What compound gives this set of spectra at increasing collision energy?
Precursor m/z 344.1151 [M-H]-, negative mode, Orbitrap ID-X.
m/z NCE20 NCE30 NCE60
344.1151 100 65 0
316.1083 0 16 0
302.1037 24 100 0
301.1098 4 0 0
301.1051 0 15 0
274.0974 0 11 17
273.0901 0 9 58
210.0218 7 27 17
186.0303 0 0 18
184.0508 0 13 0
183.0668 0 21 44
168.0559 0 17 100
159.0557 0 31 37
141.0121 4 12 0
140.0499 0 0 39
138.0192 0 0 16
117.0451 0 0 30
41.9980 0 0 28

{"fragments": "302.1037 C17H12N5O-, 186.0303 C9H4N3O2-, 184.0508 C10H6N3O-, 183.0668 C10H7N4-, 117.0451 C7H5N2-, 41.9980 CNO-", "formula": "C19H15N5O2", "smiles": "CC(=O)Nc1cccc(-c2nc(-c3cccc(-c4ccn[nH]4)c3)no2)c1", "name": "N-(3-{3-[3-(1H-PYRAZOL-5-YL)PHENYL]-1,2,4-OXADIAZOL-5-YL}PHENYL)ACETAMIDE"}
